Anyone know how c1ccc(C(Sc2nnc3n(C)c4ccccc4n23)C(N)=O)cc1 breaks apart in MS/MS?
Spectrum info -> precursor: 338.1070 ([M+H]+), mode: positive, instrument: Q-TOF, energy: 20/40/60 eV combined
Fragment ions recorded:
77.0398/0.07
79.0555/0.24
92.0503/0.02
106.0662/1.00
118.0535/0.05
119.0614/0.25
121.0114/0.03
129.0456/0.09
131.0613/0.06
134.0607/0.33
146.0722/0.40
158.0722/0.04
175.0335/0.10
190.0436/0.03
203.0395/0.03
204.0472/0.79
234.1035/0.15
293.0865/0.51
321.0816/0.54
338.1081/0.82
